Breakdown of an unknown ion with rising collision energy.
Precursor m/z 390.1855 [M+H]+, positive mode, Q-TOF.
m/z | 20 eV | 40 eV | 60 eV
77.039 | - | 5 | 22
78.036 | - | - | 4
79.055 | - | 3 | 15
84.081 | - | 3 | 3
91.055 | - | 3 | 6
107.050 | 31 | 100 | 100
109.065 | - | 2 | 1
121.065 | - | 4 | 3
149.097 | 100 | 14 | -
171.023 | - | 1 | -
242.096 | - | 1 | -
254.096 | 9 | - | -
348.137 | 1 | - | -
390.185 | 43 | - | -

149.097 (C10H13O+) is most intense at low collision energy but is overtaken by 107.050 (C7H7O+) at high collision energy.
Formula	C20H27N3O3S
Smiles	CC(C)Oc1ccccc1CNc1ncccc1S(=O)(=O)N1CCCCC1
Name	3-(piperidine-1-sulfonyl)-N-{[2-(propan-2-yloxy)phenyl]methyl}pyridin-2-amine
